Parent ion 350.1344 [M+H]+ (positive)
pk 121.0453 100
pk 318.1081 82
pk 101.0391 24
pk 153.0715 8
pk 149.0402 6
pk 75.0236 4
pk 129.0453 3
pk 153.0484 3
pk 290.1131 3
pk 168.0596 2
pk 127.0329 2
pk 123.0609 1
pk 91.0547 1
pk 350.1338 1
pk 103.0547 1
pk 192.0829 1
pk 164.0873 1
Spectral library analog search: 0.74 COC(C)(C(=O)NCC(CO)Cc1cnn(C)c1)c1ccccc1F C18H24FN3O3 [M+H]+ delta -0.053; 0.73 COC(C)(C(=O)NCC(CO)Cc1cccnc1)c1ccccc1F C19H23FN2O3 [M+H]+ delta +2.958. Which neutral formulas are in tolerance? C17H20FN3O2S (+3.1 ppm), C11H22F3N3O4S (-3.4 ppm), C16H22ClF2NO3 (+4.3 ppm), C15H28NO2PS2 (-8.0 ppm), C16H19F4NO3 (-8.5 ppm); 75 CHNOPSFCl formulas within 10 ppm. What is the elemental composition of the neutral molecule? C17H20FN3O2S. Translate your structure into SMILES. C(=O)(N1CCN(c2nccs2)CC1)C(C)(OC)c1ccccc1F. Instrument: Bruker timsTOF Pro 2. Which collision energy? 20/40/60 eV combined. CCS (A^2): 178.7.
